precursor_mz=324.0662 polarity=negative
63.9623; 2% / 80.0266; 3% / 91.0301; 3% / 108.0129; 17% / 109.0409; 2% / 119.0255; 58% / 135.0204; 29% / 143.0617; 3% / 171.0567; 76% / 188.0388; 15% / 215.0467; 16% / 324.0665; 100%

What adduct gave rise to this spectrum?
[M-H]-
Which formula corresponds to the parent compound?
C13H15N3O5S
What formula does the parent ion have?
C13H14N3O5S-
Note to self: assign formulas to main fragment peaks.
215.0467 C11H7N2O3-; 188.0388 C7H10NO3S-; 171.0567 C10H7N2O-; 135.0204 C6H3N2O2-; 119.0255 C6H3N2O-; 108.0129 C2H6NO2S-; 91.0301 C5H3N2-
Which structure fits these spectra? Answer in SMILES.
Cc1oc(S(=O)(=O)N(C)C)cc1C(=O)Nc1ccncc1O
What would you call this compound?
5-(dimethylsulfamoyl)-N-(3-hydroxypyridin-4-yl)-2-methylfuran-3-carboxamide
Instrument:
Bruker timsTOF Pro 2
Energy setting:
stepped 20/40/60 eV
Collision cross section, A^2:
175.3
